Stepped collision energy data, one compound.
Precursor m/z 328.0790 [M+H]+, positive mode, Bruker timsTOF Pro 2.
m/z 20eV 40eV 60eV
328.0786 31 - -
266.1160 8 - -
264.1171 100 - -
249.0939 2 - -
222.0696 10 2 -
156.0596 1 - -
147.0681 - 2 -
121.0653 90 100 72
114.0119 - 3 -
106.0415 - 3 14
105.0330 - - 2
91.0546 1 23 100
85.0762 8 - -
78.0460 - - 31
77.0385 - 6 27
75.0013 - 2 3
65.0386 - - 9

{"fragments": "121.0653 C8H9O+; 91.0546 C7H7+; 78.0460 C6H6+; 77.0385 C6H5+", "formula": "C13H17N3O3S2", "smiles": "CCCNc1nnc(S(=O)(=O)Cc2cccc(OC)c2)s1"}
